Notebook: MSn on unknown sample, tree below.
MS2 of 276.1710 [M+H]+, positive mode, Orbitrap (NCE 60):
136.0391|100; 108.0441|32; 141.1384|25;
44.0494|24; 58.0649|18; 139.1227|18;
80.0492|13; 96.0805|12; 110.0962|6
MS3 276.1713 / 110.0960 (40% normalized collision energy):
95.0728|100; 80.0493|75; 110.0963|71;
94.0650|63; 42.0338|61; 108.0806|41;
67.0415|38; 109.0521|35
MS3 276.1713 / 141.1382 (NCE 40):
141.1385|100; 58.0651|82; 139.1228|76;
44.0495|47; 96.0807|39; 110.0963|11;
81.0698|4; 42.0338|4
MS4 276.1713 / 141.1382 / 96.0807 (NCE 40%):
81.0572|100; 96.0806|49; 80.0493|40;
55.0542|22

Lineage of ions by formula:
C15H22N3O2+, minus C8H10N2O2 gives C7H12N+
C15H22N3O2+, minus C7H5NO2 gives C8H17N2+, minus C2H7N gives C6H10N+
{"formula": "C15H21N3O2", "name": "rac-1-[(3aR,6aS)-3a,5-dimethyl-octahydropyrrolo[3,4-c]pyrrol-2-yl]-2-(5-hydroxypyridin-3-yl)ethan-1-one", "smiles": "CN1CC2CN(C(=O)Cc3cncc(O)c3)CC2(C)C1"}
